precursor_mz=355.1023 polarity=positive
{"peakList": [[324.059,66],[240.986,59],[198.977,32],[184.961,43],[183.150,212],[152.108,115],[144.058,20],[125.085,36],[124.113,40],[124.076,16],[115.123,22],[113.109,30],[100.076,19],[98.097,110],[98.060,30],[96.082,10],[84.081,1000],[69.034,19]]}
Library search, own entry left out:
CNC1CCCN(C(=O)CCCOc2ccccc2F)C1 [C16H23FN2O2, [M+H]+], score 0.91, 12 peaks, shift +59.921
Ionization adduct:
[M+H]+
Formula:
C16H23BrN2O2
Formula, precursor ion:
C16H24BrN2O2+
Sum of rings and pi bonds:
6
SMILES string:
CNC1CCCN(C(=O)CCCOc2ccccc2Br)C1
Compound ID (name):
4-(2-bromophenoxy)-1-[3-(methylamino)piperidin-1-yl]butan-1-one
MS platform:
Bruker timsTOF Pro 2
CE:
40 eV
Collision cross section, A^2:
164.2
